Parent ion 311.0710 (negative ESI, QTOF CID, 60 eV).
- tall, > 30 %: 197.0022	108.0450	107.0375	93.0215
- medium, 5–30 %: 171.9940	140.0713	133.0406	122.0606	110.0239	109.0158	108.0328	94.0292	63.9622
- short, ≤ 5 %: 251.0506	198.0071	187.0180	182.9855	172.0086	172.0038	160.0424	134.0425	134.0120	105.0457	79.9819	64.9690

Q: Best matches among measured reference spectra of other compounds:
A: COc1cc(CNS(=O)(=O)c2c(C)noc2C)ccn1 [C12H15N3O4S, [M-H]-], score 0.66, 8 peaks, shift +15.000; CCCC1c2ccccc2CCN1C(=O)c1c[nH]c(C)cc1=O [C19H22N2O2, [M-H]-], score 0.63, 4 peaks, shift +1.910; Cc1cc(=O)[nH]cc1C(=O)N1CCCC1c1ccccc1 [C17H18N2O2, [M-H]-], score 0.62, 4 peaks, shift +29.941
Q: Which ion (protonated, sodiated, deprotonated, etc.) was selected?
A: [M-H]-
Q: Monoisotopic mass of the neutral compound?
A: 312.0780
Q: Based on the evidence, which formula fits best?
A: C13H16N2O5S
Q: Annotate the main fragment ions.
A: 197.0022 C7H5N2O3S-; 108.0450 C6H6NO-; 107.0375 C6H5NO-
Q: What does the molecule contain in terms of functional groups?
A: carboxylic acid, methoxy, sulfonamide, pyridine, pyrrolidine
Q: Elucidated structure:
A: COc1cncc(S(=O)(=O)N2C3CCC2C(C(=O)O)C3)c1
